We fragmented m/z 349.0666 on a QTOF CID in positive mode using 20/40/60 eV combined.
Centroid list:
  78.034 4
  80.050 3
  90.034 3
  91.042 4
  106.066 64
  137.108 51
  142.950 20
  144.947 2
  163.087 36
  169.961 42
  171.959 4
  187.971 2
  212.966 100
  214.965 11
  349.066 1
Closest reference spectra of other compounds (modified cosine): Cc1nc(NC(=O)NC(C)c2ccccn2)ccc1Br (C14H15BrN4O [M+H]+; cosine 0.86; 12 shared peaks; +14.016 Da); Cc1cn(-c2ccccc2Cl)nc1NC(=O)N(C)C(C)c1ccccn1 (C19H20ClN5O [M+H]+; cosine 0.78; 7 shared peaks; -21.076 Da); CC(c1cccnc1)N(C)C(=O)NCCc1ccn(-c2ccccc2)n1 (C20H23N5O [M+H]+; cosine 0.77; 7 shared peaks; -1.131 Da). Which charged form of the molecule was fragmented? [M+H]+. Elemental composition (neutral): C15H17BrN4O. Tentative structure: Cc1nc(NC(=O)N(C)C(C)c2ccccn2)ccc1Br.
